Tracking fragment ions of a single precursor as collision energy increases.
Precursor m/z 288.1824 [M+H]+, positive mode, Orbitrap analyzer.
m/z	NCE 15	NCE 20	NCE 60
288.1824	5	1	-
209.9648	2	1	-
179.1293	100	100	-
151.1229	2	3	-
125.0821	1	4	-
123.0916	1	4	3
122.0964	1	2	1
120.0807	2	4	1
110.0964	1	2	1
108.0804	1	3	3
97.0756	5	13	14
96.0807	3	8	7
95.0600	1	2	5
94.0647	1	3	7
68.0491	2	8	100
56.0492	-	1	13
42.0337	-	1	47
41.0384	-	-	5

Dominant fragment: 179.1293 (C9H15N4+) at low energy, 68.0491 (C4H6N+) at high energy.
FORMULA	C15H21N5O
SMILES	Cc1cccnc1OC1CCN(Cc2cn(C)nn2)CC1
